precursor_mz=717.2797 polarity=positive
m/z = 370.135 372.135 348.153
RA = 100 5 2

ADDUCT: [2M+Na]+
FORMULA: C18H19F2N3O2
RDBE: 10
INSTRUMENT: Bruker timsTOF Pro 2
COLLISION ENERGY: 20/40/60 eV combined
CCS: 258.2
